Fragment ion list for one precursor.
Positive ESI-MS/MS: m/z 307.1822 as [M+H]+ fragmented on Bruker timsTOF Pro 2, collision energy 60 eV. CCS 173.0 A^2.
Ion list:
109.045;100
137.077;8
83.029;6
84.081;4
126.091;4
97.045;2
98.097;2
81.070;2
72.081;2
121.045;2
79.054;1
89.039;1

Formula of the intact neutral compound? C17H23FN2O2. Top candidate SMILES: C1(C)(C)NC(=O)CCC1NC(=O)C(C)(C)c1cccc(F)c1.
